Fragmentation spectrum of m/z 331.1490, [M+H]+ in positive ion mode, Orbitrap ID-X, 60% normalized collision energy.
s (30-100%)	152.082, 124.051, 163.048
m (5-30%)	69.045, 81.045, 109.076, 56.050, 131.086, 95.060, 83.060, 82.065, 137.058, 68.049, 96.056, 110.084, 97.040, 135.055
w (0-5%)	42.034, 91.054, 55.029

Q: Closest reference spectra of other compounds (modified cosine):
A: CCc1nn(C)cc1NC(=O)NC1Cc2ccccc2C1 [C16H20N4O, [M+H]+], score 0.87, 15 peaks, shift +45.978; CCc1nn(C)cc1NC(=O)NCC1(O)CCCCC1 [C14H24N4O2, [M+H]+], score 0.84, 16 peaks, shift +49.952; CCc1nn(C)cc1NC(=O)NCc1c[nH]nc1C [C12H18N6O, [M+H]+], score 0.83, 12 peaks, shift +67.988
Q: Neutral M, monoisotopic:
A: 330.1416
Q: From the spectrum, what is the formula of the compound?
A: C13H17F3N6O
Q: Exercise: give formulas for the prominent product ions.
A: 163.048 C6H6F3N2+, 152.082 C7H10N3O+, 124.051 C5H6N3O+, 109.076 C6H9N2+, 96.056 C4H6N3+, 95.060 C5H7N2+, 83.060 C4H7N2+, 81.045 C4H5N2+
Q: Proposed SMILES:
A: CCc1nn(C)cc1NC(=O)NCc1cc(C(F)(F)F)nn1C
